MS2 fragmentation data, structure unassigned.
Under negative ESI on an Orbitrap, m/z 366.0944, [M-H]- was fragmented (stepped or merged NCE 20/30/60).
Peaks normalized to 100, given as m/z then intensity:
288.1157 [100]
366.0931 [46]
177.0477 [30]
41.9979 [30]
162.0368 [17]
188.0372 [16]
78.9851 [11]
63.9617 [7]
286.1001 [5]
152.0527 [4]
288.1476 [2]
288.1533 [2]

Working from [M-H]-: M = 366.0944 + 1.0073 = 367.1017 Da.
59 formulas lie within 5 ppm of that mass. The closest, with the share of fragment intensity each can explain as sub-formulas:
C14H23FNO5PS -0.5 ppm, 99%
C13H19F2N3O5S +0.9 ppm, 99%
C15H23ClFNO4S -1.0 ppm, 99%
C16H21N3O3S2 -2.1 ppm, 99%
Candidate C16H21N3O3S2 preferred (-2.1 ppm, RDBE 8); candidates such as C13H19F2N3O5S achieve the same coverage only with more heteroatom kinds.
Main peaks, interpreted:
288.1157 C15H18N3OS-, loss of CH2O2S
188.0372 C7H10NO3S-, loss of C9H10N2S
177.0477 C9H9N2S-, loss of C7H11NO3S
162.0368 C9H8NS-, loss of C7H12N2O3S
41.9979 CNO-, loss of C15H20N2O2S2; cyanate
Taken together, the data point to Cc1cc(C)c2sc(NC(=O)C3CCCCN3S(C)(=O)=O)nc2c1 (C16H21N3O3S2).
